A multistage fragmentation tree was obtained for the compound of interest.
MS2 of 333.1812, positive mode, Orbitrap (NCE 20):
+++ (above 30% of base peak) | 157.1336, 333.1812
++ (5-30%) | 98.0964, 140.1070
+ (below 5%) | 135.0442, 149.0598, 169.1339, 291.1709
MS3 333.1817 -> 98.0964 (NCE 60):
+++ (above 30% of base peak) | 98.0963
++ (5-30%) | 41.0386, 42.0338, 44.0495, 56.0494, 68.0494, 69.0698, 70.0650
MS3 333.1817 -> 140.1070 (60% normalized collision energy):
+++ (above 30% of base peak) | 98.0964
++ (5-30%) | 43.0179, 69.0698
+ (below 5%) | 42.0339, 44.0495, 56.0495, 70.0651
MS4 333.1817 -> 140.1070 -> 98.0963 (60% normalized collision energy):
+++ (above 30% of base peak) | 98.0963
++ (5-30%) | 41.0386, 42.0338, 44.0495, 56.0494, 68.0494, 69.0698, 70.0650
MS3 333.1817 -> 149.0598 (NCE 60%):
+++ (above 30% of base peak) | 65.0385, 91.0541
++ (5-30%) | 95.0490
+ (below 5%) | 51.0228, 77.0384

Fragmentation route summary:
C18H25N2O4+ -(C12H13NO4)-> C6H12N+
C18H25N2O4+ -(C10H11NO3)-> C8H14NO+ -(C2H2O)-> C6H12N+
C18H25N2O4+ -(C9H16N2O2)-> C9H9O2+
adduct	[M+H]+
formula	C18H24N2O4
smiles	CC(=O)N1CCC(CNC(=O)CCc2cccc3c2OCO3)CC1
